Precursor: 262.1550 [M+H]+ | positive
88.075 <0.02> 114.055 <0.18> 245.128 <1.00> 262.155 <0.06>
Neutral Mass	261.1477
Candidate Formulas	C14H19N3O2 (0.0 ppm), C7H19N9S (-2.6 ppm), C9H20ClN7 (+3.3 ppm); 5 CHNOPSFCl formulas within 5 ppm
Formula	C14H19N3O2
Fragments	245.128 C14H17N2O2+; 114.055 C5H8NO2+
Smiles	NC1c2ccccc2CC1NC(=O)N1CCOCC1
Instrument	Orbitrap ID-X
Collision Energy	15% (normalized)
